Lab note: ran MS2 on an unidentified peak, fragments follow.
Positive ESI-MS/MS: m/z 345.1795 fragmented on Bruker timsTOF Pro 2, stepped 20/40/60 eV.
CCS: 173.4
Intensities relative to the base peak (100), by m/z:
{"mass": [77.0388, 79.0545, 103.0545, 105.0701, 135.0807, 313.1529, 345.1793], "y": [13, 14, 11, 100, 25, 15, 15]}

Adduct [M+H]+ -> M = 345.1795 - 1.0073 = 344.1722 Da
Formula: C17H23F3N2O2, +3.1 ppm, RDBE 6 (one of 49 candidates at 10 ppm).
Subformula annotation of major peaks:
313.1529 C16H20F3N2O+, loss of methanol (CH4O)
135.0807 C9H11O+, loss of C8H13F3N2O
105.0701 C8H9+, loss of C9H15F3N2O2
103.0545 C8H7+, loss of C9H17F3N2O2
79.0545 C6H7+, loss of C11H17F3N2O2
77.0388 C6H5+, loss of C11H19F3N2O2; phenyl
Fragment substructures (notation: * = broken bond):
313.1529 *Cc1cccc(CN2CC(NC(C)=O)CCC2C(F)(F)F)c1
135.0807 *Cc1cccc(COC)c1
105.0701 *Cc1cccc(C*)c1
103.0545 *Cc1cccc(C*)c1
In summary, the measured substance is O(C)Cc1cccc(CN2CC(NC(C)=O)CCC2C(F)(F)F)c1, of composition C17H23F3N2O2.
